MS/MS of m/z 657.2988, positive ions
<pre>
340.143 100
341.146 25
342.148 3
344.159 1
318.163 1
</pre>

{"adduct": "[2M+Na]+", "formula": "C17H20FN3O2", "precursor_ion": "C34H40F2N6NaO4+", "instrument": "Bruker timsTOF Pro 2", "collision_energy": "20/40/60 eV combined", "ccs": "250.1"}
